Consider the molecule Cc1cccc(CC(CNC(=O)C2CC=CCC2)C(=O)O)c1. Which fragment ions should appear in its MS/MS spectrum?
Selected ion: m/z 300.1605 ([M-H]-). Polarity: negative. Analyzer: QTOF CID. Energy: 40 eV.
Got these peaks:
ProductMz    height
 119.0842         5
 124.0772       100
 131.0848         9
 163.0765        59
 175.0743         3
 192.1036        25
 300.1549         2
Ion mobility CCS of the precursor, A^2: 182.5
